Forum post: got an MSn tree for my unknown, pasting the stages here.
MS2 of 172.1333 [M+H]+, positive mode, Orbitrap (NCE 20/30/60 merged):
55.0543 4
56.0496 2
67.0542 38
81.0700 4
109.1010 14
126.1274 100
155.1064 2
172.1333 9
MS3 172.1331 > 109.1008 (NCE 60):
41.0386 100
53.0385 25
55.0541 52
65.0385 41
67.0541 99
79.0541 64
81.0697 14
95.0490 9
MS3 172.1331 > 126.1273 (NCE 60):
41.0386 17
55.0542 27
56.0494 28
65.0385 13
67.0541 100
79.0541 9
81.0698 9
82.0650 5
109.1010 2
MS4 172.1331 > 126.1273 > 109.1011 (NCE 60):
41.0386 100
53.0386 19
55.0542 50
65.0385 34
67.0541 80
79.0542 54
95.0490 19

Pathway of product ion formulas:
C9H18NO2+ -(CH5NO2)-> C8H13+
C9H18NO2+ -(CH2O2)-> C8H16N+ -(H3N)-> C8H13+
formula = C9H17NO2
class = Organic acids and derivatives > Carboxylic acids and derivatives
smiles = CCC1CCC(N)(C(=O)O)CC1
name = 1-Amino-4-ethylcyclohexanecarboxylic acid
